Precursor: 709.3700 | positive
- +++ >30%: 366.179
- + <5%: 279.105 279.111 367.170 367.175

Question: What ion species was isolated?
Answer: [2M+Na]+
Question: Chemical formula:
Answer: C19H25N3O3
Question: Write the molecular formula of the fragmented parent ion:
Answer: C38H50N6NaO6+
Question: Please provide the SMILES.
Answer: COc1cccc2c(N3CCCC(O)(CC(=O)N(C)C)C3)nccc12
Question: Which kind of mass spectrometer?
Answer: Bruker timsTOF Pro 2
Question: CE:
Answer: 20/40/60 eV combined
Question: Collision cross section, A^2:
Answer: 265.8
